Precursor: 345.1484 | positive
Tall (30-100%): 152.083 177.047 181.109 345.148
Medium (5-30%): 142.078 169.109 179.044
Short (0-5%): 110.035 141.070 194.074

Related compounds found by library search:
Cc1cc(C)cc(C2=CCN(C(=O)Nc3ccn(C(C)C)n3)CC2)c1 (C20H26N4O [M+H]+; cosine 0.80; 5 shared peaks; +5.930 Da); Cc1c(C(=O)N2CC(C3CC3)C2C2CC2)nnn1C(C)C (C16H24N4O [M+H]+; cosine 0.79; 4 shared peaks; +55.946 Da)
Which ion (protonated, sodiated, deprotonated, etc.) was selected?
[M+H]+
Possible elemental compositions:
C15H30ClFOS2 (+0.2 ppm), C18H21ClN4O (+2.1 ppm), C16H25FN2OS2 (+5.5 ppm), C11H18ClFN10 (+6.6 ppm), C12H26Cl2N4O3 (+8.5 ppm); 70 CHNOPSFCl formulas within 10 ppm
Formula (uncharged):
C18H21ClN4O
Please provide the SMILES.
CC(C)n1ccc(NC(=O)N2CC=C(c3cccc(Cl)c3)CC2)n1
MS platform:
Bruker timsTOF Pro 2
Collision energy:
20 eV
CCS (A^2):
192.7
